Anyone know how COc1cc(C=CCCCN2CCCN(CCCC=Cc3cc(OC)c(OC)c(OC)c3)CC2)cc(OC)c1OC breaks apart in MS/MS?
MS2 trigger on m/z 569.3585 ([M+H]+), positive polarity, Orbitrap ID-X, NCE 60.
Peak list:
Low abundance (≤ 5 %)	82.065	177.055
Less abundant (5–30 %)	58.065	70.065	72.081	84.081	133.065	151.075	161.060	166.063	175.076	177.091	192.078	207.102
Abundant (> 30 %)	176.083	181.086
